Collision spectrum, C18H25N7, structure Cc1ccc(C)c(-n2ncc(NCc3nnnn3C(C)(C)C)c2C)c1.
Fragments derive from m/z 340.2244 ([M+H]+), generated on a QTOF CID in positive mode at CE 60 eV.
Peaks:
s [above 30% of base peak] at m/z 214.135 [C13H16N3+]; 157.077; 146.097; 144.081; 132.081; 131.073; 105.070 [C8H9+].
